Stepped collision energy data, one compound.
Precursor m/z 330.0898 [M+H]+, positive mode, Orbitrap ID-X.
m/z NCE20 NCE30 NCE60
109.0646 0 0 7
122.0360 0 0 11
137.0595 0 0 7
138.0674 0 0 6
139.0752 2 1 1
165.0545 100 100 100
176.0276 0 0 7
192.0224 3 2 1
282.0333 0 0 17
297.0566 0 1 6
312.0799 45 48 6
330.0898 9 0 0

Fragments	312.0799 C16H14N3O2S+; 282.0333 C14H8N3O2S+; 165.0545 C9H9O3+; 122.0360 C7H6O2+
Formula	C16H15N3O3S
Smiles	COc1ccc(C(=O)Nc2c(C)ccc3nsnc23)c(OC)c1
